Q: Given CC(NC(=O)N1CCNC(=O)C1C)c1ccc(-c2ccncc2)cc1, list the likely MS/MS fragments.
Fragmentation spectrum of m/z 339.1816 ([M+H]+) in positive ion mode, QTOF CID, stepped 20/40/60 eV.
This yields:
large [30-100%] at m/z 225.1032, 339.1824, 182.0944, 155.0735.
medium [5-30%] at m/z 181.0765.
small [0-5%] at m/z 210.0795, 154.0657.
CCS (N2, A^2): 194.7
